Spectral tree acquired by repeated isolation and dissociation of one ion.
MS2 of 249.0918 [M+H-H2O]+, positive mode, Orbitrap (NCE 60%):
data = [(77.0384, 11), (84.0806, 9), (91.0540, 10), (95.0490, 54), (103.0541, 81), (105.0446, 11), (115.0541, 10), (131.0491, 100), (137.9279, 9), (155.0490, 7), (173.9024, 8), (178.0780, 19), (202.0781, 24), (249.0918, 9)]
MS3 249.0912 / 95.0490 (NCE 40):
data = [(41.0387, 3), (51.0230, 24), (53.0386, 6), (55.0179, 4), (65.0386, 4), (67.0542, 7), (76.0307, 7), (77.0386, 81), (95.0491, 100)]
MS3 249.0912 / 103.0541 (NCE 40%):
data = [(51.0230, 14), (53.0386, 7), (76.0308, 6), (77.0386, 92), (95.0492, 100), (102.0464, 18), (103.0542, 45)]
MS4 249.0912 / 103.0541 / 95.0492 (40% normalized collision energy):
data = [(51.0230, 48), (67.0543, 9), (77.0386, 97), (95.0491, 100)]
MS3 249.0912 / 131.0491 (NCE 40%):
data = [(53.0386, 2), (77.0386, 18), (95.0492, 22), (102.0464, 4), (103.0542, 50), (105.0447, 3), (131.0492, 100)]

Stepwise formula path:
C17H13O2+, minus C11H6O gives C6H7O+
C17H13O2+, minus C9H6O2 gives C8H7+
C17H13O2+, minus C8H6O gives C9H7O+
Which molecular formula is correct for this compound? C17H14O3. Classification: Phenylpropanoids and polyketides > Cinnamic acids and derivatives > Hydroxycinnamic acids and derivatives. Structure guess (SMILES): O=C(C=Cc1ccccc1O)C=Cc1ccccc1O. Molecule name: 2-HBA.
